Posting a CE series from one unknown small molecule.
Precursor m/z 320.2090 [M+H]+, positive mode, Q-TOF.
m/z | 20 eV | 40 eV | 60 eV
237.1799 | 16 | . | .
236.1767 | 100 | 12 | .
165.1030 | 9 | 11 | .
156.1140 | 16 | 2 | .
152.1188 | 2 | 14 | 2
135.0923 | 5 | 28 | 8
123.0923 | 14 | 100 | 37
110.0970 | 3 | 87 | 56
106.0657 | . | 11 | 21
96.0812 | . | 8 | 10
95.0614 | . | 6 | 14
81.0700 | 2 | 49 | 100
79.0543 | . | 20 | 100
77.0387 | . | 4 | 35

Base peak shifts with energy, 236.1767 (C13H22N3O+) first, then 81.0700 (C6H9+) at the top of the ramp.
FRAGMENTS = 236.1767 C13H22N3O+; 165.1030 C9H13N2O+; 156.1140 C7H14N3O+; 152.1188 C8H14N3+; 135.0923 C8H11N2+; 123.0923 C7H11N2+; 110.0970 C7H12N+; 96.0812 C6H10N+
FORMULA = C16H25N5O2
SMILES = C1CCCCC1(NCc1noc(C(C)(C)C)n1)c1noc(C)n1
NAME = N-[(5-tert-butyl-1,2,4-oxadiazol-3-yl)methyl]-1-(5-methyl-1,2,4-oxadiazol-3-yl)cyclohexan-1-amine
